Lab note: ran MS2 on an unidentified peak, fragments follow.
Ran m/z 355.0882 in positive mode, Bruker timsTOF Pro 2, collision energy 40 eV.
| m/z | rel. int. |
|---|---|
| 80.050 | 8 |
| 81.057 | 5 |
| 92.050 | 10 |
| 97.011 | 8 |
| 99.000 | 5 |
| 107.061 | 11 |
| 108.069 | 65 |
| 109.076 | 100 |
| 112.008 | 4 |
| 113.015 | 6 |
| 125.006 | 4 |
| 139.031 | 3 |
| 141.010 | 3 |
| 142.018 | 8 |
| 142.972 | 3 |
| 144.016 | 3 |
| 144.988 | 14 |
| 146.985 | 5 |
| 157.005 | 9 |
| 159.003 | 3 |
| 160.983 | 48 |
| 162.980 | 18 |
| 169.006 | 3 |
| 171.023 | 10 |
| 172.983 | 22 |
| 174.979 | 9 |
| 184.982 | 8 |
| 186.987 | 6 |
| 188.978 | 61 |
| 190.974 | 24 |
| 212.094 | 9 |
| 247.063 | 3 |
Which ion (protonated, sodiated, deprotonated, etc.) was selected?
[M+H]+
Molecular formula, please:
C16H19ClN2O3S
Substructures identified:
aniline nitrogen; sulfonamide; benzene ring; pyridine; aryl chloride
Predicted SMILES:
Cc1cccnc1NS(=O)(=O)c1cc(Cl)c(C)cc1OCCC
Can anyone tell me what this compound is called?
5-chloro-4-methyl-N-(3-methylpyridin-2-yl)-2-propoxybenzene-1-sulfonamide
